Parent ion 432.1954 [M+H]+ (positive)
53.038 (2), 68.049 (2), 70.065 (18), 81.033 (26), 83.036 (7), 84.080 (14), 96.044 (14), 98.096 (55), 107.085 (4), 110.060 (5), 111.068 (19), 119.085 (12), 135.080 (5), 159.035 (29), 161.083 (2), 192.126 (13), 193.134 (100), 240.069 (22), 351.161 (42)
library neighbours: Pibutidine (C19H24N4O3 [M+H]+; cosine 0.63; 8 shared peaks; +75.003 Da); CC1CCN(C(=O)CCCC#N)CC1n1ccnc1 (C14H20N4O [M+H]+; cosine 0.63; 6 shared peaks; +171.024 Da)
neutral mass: 431.1879
formula: C22H29N3O4S
precursor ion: C22H30N3O4S+
fragments: 240.069 C11H14NO3S+, 193.134 C11H17N2O+, 159.035 C6H9NO2S+, 98.096 C6H12N+, 81.033 C5H5O+
diagnostic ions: 84.080 = tetrahydropyridinium (piperidine type)
name: lafutidine
smiles: O=C(C[S+]([O-])Cc1ccco1)NCC=CCOc1cc(CN2CCCCC2)ccn1
instrument: Orbitrap ID-X
collision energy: NCE 20/30/60 merged
